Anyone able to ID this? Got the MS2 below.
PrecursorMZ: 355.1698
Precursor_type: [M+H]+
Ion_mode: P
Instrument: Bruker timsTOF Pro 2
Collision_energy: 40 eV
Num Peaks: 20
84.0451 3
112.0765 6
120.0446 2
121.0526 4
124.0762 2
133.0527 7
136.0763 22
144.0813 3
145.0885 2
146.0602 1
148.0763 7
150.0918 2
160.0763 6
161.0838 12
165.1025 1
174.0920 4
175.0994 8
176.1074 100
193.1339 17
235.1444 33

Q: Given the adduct [M+H]+, what is the neutral mass? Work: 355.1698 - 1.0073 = 354.1625 Da.
Formula: C17H26N2O4S, +3.4 ppm, RDBE 6 (one of 60 candidates at 10 ppm).
Top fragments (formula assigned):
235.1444 C13H19N2O2+, loss of C4H8O2S
193.1339 C11H17N2O+, loss of C6H10O3S
176.1074 C11H14NO+, loss of C6H13NO3S
175.0994 C11H13NO+, loss of C6H14NO3S
161.0838 C10H11NO+, loss of C7H16NO3S
160.0763 C10H10NO+, loss of C7H17NO3S
148.0763 C9H10NO+, loss of C8H17NO3S
136.0763 C8H10NO+, loss of C9H17NO3S
133.0527 C8H7NO+, loss of C9H20NO3S
Interpreted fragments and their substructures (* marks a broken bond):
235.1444 *CC(=O)NC1CCN(c2ccccc2OC)C1
193.1339 *NC1CCN(c2ccccc2OC)C1
176.1074 *C1CCN(c2ccccc2OC)C1
175.0994 *C1CCN(c2ccccc2OC)C1
These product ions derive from c1cccc(N2CCC(NC(=O)CS(=O)(=O)C(C)(C)C)C2)c1OC, molecular formula C17H26N2O4S.
